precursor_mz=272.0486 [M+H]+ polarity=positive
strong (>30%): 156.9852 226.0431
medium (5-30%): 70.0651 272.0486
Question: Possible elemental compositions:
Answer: C12H11ClFNO3 (+0.6 ppm), C10H13ClF3NS (+1.4 ppm), C8H12F2NO5P (-2.9 ppm), C10H7F2N3O4 (+3.2 ppm), C9H12ClF2NO4 (-3.6 ppm); 17 CHNOPSFCl formulas within 5 ppm
Question: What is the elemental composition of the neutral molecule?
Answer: C12H11ClFNO3
Question: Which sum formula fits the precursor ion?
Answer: C12H12ClFNO3+
Question: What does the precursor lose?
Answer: CH2O2 (formic acid (or H2O + CO)) to 226.0431
Question: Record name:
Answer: (2R)-1-(2-chloro-3-fluorobenzoyl)pyrrolidine-2-carboxylic acid
Question: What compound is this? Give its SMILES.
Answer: O=C(O)C1CCCN1C(=O)c1cccc(F)c1Cl
Question: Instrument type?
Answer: Orbitrap ID-X
Question: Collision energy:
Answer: NCE 20
